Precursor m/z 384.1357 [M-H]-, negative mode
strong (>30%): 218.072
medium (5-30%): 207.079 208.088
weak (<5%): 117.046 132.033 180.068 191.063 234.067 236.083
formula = C23H19N3O3
fragments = 234.067 C14H8N3O-; 218.072 C14H8N3-; 208.088 C13H10N3-; 117.046 C7H5N2-
smiles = COC(C(=O)Nc1ccccc1-c1nc2ccccc2[nH]c1=O)c1ccccc1
instrument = Bruker timsTOF Pro 2
collision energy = 60 eV
ccs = 192.8
